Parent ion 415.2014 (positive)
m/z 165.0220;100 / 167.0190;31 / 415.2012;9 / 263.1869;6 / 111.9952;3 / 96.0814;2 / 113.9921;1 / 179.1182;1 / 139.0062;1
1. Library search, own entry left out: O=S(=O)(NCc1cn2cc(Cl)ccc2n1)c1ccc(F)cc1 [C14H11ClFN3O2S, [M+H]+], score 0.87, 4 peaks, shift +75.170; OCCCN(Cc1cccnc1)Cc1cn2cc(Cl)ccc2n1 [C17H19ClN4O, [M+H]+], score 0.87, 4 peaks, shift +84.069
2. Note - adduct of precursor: [M+H]+
3. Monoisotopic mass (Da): 414.1935
4. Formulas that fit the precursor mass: C21H27ClN6O (+1.5 ppm), C17H35ClN2O5S (-3.4 ppm), C13H27F5N4O5 (+9.6 ppm), C17H31FO10 (+9.7 ppm); 112 CHNOPSFCl formulas within 10 ppm
5. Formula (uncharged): C21H27ClN6O
6. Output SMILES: C1CC(n2ncc(N(C)C(C)C)cc2=O)CN(Cc2cnc3ccc(Cl)cn23)C1
7. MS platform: Bruker timsTOF Pro 2
8. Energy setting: 20/40/60 eV combined
9. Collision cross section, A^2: 201.9
